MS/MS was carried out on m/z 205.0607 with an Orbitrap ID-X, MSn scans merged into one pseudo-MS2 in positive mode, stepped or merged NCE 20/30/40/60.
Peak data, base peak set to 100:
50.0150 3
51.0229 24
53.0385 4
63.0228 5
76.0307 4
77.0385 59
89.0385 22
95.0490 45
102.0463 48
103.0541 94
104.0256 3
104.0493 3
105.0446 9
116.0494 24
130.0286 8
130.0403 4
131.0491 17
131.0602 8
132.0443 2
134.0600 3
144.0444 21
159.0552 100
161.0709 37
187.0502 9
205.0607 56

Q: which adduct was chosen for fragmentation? [M+H]+. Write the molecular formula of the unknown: C10H8N2O3. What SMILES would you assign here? O=C(O)Cc1n[nH]c(=O)c2ccccc12.
